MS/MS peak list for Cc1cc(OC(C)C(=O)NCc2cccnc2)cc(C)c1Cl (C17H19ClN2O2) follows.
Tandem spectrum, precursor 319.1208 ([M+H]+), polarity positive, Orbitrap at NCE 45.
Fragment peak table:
92.0496,89 "C6H6N+";106.0653,234;107.0606,999 "C6H7N2+";109.0763,43 "C6H9N2+";135.0920,39 "C8H11N2+";163.0872,38 "C9H11N2O+";164.0950,123 "C9H12N2O+";183.0579,63 "C10H12ClO+"
